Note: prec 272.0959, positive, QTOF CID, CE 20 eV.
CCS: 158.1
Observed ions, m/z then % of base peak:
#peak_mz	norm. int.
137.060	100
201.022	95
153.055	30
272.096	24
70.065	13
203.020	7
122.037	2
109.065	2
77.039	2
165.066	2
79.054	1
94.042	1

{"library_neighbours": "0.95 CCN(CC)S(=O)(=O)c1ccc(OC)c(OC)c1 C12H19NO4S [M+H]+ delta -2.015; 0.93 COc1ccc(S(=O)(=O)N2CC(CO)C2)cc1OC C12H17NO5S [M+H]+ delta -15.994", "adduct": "[M+H]+", "formula": "C12H17NO4S", "rdbe": "5", "smiles": "COc1ccc(S(=O)(=O)N2CCCC2)cc1OC", "name": "1-(3,4-dimethoxybenzenesulfonyl)pyrrolidine"}
